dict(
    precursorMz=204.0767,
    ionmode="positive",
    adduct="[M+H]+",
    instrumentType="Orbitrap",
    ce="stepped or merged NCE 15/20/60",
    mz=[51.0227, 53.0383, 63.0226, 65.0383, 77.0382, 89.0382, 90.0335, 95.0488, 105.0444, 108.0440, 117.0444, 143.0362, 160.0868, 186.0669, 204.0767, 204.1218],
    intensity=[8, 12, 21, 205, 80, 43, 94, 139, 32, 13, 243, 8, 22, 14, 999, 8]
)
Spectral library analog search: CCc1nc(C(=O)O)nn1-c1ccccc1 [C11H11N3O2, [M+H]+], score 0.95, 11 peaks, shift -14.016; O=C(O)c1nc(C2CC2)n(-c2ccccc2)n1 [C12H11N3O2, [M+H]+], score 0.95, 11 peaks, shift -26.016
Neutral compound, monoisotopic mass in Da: 203.0695
What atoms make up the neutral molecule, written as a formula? C10H9N3O2
Which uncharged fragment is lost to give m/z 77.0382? C4H5N3O2
Which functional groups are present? carboxylic acid; benzene ring
What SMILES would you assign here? Cc1nc(C(=O)O)nn1-c1ccccc1
